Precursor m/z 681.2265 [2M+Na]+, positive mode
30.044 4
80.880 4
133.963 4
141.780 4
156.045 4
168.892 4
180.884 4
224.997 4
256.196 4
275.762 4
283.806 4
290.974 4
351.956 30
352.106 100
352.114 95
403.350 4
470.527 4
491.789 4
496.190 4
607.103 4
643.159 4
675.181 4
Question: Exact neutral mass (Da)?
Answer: 329.1198
Question: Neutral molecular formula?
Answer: C17H19N3O2S
Question: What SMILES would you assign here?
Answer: CC1CC1C(=O)NCCC(=O)Nc1cccc(-c2nccs2)c1
Question: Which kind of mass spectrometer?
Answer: Bruker timsTOF Pro 2
Question: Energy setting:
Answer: 20 eV
Question: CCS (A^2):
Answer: 245.7
